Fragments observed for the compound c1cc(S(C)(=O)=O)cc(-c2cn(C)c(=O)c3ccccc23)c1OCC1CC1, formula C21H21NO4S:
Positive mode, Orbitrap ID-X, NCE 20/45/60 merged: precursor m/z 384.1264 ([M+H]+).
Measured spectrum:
Tall | 384.127 [C21H22NO4S+], 330.080 [C17H16NO4S+], 251.094 [C16H13NO2+], 249.079 [C16H11NO2+]
Medium | 329.072 [C17H15NO4S+], 328.064 [C17H14NO4S+], 305.141 [C20H19NO2+], 297.047 [C16H11NO3S+], 283.085, 276.102 [C18H14NO2+], 264.102 [C17H14NO2+], 250.087 [C16H12NO2+], 55.054 [C4H7+]
Short | 312.069 [C17H14NO3S+], 304.134 [C20H18NO2+], 299.037 [C16H11O4S+], 222.092 [C15H12NO+], 220.052, 193.065, 146.060 [C9H8NO+]
